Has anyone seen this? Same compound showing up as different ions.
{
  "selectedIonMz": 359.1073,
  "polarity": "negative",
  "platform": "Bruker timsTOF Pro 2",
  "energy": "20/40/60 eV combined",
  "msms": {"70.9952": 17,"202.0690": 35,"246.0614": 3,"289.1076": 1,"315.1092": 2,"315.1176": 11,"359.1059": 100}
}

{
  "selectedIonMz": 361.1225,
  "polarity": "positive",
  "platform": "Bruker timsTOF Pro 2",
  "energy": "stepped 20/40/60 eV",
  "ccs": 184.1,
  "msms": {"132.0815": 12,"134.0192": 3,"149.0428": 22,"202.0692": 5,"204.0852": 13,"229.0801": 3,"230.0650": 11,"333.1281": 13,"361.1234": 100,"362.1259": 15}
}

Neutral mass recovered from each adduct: 360.1146 from 359.1073 as [M-H]-, 360.1152 from 361.1225 as [M+H]+.
Formula: C18H20N2O4S
Fragments: from the [M+H]+ precursor, 333.1281 C17H21N2O3S+, 230.0650 C13H12NOS+, 204.0852 C12H14NS+, 202.0692 C12H12NS+
Smiles: Cc1ccc(-c2nc(C)c(C(=O)N3CCOC(C(=O)O)C3)s2)c(C)c1
Name: 4-[2-(2,4-dimethylphenyl)-4-methyl-1,3-thiazole-5-carbonyl]morpholine-2-carboxylic acid
